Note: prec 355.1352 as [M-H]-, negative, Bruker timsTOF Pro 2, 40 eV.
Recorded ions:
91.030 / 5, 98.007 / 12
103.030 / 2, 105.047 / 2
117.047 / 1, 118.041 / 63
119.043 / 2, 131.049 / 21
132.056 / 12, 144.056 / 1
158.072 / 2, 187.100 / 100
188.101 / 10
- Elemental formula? C17H20N6OS
- Report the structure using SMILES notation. Cc1csc(C(C)NC(=O)N2CCN(c3ccc(C#N)cn3)CC2)n1
